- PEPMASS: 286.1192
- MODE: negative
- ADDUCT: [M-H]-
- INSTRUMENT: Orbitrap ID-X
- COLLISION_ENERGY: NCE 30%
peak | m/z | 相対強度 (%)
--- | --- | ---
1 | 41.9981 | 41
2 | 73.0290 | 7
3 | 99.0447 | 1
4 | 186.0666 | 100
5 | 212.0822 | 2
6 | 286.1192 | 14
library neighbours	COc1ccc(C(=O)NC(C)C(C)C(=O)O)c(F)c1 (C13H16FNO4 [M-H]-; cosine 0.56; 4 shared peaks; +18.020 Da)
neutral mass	287.1270
formula	C15H17N3O3
groups	carboxylic acid; amide; benzene ring; pyrazole
smiles	CC(NC(=O)c1ccc(-n2cccn2)cc1)C(C)C(=O)O
